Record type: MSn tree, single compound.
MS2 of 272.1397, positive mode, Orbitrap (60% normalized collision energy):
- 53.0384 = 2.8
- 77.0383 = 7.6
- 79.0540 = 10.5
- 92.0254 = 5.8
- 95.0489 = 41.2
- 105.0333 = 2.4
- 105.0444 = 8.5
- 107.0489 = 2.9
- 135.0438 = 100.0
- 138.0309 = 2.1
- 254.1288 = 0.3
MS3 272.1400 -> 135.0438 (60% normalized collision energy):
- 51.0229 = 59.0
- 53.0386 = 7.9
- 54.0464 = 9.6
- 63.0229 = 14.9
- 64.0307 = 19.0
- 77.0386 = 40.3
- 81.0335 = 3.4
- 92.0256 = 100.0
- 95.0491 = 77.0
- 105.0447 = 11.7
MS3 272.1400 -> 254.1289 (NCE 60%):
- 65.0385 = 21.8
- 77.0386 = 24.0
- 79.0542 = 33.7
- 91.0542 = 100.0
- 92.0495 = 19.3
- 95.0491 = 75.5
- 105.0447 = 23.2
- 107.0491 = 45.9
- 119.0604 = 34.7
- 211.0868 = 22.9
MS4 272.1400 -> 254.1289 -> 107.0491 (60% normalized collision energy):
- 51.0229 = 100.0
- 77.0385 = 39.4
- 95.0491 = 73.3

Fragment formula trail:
C15H18N3O2+ -(C7H11N3)-> C8H7O2+
C15H18N3O2+ -(H2O)-> C15H16N3O+ -(C8H9N3)-> C7H7O+
{"adduct": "[M+H]+", "formula": "C15H17N3O2", "smiles": "c1(C(=O)Nc2n[nH]c(C3CC3)c2C)ccccc1OC"}
